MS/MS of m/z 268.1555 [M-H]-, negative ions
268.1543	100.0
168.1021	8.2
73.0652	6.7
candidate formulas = C14H23NO4 (+0.3 ppm), C9H24ClN5O2 (+3.4 ppm), C11H24FNO5 (-4.0 ppm); 7 CHNOPSFCl formulas within 5 ppm
formula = C14H23NO4
fragments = 73.0652 C4H9O-
smiles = CC(C)(C)OC(=O)N1CC(C(=O)O)C2(CCCC2)C1
instrument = Orbitrap ID-X
collision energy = NCE 20%
